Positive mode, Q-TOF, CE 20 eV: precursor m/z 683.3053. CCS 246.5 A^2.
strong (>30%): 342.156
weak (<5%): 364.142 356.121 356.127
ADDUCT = [2M+H]+
FORMULA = C17H19N5O3
PRECURSOR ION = C34H39N10O6+
RDBE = 11
